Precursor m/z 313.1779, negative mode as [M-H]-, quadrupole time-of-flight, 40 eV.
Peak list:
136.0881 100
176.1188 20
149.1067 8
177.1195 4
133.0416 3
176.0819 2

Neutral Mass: 314.1855
Precursor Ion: C16H21N6O-
Fragments: 176.1188 C10H14N3-; 149.1067 C9H13N2-; 136.0881 C7H10N3-
Formula: C16H22N6O
Smiles: c1cnc(C(C)C)nc1NC1CCC(=O)NC1c1cnn(C)c1
